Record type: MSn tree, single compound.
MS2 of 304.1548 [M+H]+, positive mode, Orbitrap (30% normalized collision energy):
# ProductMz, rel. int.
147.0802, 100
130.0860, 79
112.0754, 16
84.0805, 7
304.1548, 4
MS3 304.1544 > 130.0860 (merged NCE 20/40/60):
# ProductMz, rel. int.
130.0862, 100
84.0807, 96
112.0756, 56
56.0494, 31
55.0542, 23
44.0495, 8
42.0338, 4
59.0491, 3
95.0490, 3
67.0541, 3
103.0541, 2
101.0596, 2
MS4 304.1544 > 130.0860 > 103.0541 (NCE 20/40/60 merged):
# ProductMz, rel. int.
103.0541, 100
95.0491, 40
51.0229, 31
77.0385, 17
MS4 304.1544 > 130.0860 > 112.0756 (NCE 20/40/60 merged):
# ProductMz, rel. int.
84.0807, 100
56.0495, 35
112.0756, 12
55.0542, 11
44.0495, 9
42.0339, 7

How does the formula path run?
C17H22NO4+ -(C11H10O2)-> C6H12NO2+ -(H2O)-> C6H10NO+
formula: C17H21NO4
smiles: O=C(O)C1CCCN(C(=O)C2CCCc3c(O)cccc32)C1
